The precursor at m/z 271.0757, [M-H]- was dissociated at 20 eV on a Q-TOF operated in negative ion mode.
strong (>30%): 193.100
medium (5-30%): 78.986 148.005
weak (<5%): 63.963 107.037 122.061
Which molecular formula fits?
C11H16N2O4S
Structure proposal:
COc1cccc(NC(=O)CN(C)S(C)(=O)=O)c1
